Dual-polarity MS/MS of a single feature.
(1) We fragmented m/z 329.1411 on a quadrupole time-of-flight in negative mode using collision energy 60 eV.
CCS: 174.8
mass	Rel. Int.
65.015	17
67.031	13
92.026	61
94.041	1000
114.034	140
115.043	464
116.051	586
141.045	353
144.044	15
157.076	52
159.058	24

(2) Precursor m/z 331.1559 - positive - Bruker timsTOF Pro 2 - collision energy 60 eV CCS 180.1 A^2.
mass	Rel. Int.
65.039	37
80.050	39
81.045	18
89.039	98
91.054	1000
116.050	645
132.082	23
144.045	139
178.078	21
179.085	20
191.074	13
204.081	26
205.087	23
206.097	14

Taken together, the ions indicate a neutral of 330.1484 from 329.1411 as [M-H]-, 330.1486 from 331.1559 as [M+H]+.
What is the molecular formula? C20H18N4O. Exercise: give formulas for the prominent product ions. from the [M+H]+ precursor, 144.045 C9H6NO+; 116.050 C8H6N+; 91.054 C7H7+; 89.039 C7H5+; 80.050 C5H6N+. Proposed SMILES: O=C(NCc1nccn1Cc1ccccc1)c1cccc2cc[nH]c12.
